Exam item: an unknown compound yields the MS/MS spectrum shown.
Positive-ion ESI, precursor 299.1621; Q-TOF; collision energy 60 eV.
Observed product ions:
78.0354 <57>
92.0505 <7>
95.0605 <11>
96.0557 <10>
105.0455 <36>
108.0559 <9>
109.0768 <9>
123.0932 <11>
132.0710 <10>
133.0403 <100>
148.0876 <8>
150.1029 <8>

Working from [M+H]+: M = 299.1621 - 1.0073 = 298.1548 Da.
The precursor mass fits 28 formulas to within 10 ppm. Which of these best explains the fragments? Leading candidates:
C12H19FN6O2 -1.8 ppm, 100%
C15H18N6O +2.1 ppm, 100%
C13H23N4O2P -3.5 ppm, 100%
Candidate C15H18N6O preferred (+2.1 ppm, RDBE 10); candidates such as C12H19FN6O2 achieve the same coverage only with more heteroatom kinds.
MS2 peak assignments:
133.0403 C7H5N2O+, loss of C8H14N4
132.0710 C8H8N2+, loss of C7H11N4O
123.0932 C7H11N2+, loss of C8H8N4O
109.0768 C6H9N2+, loss of C9H10N4O
108.0559 C5H6N3+, loss of C10H13N3O
105.0455 C6H5N2+, loss of C9H14N4O
96.0557 C4H6N3+, loss of C11H13N3O
95.0605 C5H7N2+, loss of C10H12N4O
78.0354 C5H4N+, loss of C10H15N5O
The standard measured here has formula C15H18N6O and structure Cn1cc(N2CCC(NC(=O)c3cc(C#N)cn3C)C2)cn1.
